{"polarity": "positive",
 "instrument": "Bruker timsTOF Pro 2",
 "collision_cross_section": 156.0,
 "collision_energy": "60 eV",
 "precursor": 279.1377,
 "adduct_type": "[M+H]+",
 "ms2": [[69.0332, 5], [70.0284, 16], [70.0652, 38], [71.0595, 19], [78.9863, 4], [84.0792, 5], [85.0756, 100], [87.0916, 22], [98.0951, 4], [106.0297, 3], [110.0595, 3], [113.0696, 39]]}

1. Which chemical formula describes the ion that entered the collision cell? C11H23N2O4S+
2. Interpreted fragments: 113.0696 C5H9N2O+, 85.0756 C4H9N2+, 70.0652 C4H8N+
3. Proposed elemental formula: C11H22N2O4S
4. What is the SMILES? CCOC(CC)C(=O)N1CCN(S(C)(=O)=O)CC1
